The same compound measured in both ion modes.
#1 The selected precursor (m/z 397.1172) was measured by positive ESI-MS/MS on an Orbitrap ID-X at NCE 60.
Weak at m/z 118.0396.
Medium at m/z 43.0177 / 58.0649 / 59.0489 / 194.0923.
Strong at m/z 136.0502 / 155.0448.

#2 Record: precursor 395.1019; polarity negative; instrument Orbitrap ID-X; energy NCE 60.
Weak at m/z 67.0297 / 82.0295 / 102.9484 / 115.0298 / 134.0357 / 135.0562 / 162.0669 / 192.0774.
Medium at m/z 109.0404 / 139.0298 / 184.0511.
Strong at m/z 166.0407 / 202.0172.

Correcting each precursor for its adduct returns 396.1099 from 397.1172 as [M+H]+; 396.1092 from 395.1019 as [M-H]-.
Chemical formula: C19H17ClN6O2
Fragment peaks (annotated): from the [M+H]+ precursor, 194.0923 C9H12N3O2+; 136.0502 C6H6N3O+; 58.0649 C3H8N+; 43.0177 C2H3O+
Give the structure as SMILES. CC(=O)c1cc(C(=O)NC(C)Cn2ccc(-c3ccc(C#N)c(Cl)c3)n2)[nH]n1
